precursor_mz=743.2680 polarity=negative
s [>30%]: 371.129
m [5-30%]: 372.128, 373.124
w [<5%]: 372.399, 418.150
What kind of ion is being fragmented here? [2M-H]-
Formula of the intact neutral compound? C17H20N6O2S
Which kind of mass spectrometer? Bruker timsTOF Pro 2
Collision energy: 20 eV
CCS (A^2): 263.7
